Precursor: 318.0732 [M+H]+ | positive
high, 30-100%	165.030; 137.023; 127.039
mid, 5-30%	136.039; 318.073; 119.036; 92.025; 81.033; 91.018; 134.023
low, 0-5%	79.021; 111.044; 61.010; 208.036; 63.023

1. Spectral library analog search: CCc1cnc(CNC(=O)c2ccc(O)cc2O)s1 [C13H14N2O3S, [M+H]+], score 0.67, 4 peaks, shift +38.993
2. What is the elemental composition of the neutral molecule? C14H11N3O6
3. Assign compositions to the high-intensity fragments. 165.030 C7H5N2O3+; 137.023 C7H5O3+; 136.039 C7H6NO2+
4. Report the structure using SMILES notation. O=C(NN=Cc1ccc(O)c([N+](=O)[O-])c1)c1cc(O)cc(O)c1
5. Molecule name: Neuraminidase-IN-1
6. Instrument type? Orbitrap ID-X
7. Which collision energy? merged NCE 20/30/60
